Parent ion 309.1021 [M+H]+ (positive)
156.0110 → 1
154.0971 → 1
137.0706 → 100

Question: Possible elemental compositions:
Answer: C14H22Cl2O3 (+0.7 ppm), C13H16N4O3S (+1.7 ppm), C11H21N2O4PS (-3.7 ppm), C9H20F3N2O2PS (+4.2 ppm), C12H21ClN2O3S (-4.3 ppm); 27 CHNOPSFCl formulas within 5 ppm
Question: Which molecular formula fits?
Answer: C13H16N4O3S
Question: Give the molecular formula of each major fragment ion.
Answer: 137.0706 C7H9N2O+
Question: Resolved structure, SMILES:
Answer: Cc1nn(C)c(C)c1C(=O)NCCc1nc(C(=O)O)cs1
Question: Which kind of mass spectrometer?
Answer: Orbitrap ID-X
Question: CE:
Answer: NCE 20%
